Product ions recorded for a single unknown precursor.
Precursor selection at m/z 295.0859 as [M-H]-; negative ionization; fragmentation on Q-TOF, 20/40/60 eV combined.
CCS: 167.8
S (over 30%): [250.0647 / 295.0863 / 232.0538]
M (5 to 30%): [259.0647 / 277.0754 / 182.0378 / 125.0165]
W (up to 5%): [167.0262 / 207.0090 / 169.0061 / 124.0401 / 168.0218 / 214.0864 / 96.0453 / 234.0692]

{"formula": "C14H17ClN2O3", "smiles": "Cc1cc(C(=O)N2CCCC(O)(C(N)=O)C2)ccc1Cl"}
